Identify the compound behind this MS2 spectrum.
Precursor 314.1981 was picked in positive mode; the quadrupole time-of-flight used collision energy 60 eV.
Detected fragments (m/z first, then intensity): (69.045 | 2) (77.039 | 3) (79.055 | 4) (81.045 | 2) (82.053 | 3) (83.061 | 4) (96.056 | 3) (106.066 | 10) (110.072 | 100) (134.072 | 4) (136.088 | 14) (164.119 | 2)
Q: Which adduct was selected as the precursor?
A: [M+H]+
Q: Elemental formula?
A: C17H23N5O
Q: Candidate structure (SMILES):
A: Cc1ccc(C(=O)NC2CCN(c3nccn3C)CC2)nc1C
